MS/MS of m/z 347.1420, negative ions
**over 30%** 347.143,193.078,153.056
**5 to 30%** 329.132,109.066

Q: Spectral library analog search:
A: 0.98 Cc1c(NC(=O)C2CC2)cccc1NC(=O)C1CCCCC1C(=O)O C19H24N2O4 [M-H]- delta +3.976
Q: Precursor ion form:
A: [M-H]-
Q: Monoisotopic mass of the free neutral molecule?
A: 348.1485
Q: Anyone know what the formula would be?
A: C18H21FN2O4
Q: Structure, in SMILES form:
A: O=C(CC1(C(=O)O)CCCC1)Nc1cc(N2CCCC2=O)ccc1F
Q: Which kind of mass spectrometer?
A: Bruker timsTOF Pro 2
Q: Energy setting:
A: 20 eV
Q: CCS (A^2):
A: 187.8
